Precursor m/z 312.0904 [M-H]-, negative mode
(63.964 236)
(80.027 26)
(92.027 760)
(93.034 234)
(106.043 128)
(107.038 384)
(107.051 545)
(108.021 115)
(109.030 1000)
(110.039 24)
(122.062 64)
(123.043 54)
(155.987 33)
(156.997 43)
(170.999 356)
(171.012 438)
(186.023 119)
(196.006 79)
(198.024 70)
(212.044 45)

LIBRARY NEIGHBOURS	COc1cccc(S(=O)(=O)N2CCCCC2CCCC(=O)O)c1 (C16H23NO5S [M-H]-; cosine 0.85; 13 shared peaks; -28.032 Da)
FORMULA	C14H19NO5S
NAME	1-(3-methoxybenzenesulfonyl)-6-methylpiperidine-3-carboxylic acid
SMILES	c1(OC)cccc(S(=O)(=O)N2CC(C(=O)O)CCC2C)c1
INSTRUMENT	Bruker timsTOF Pro 2
COLLISION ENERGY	60 eV
CCS	167.2
